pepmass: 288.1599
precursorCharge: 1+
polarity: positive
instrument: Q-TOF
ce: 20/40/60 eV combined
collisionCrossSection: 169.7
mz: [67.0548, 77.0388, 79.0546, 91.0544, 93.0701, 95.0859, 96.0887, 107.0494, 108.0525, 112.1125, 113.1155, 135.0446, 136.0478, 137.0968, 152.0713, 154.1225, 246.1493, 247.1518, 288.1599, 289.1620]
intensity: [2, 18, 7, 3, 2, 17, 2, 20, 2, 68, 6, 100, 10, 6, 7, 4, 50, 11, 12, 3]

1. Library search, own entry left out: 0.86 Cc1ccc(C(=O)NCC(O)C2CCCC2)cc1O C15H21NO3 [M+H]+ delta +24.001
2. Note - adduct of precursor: [M+H-NH3]+
3. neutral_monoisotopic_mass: 304.1787
4. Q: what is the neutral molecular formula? C17H24N2O3
5. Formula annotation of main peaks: 246.1493 C15H20NO2+; 135.0446 C8H7O2+; 112.1125 C7H14N+
6. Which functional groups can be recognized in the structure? amide, phenol, benzene ring
7. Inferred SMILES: Cc1ccc(O)c(C(=O)NC(CC(N)=O)C2CCCCC2)c1
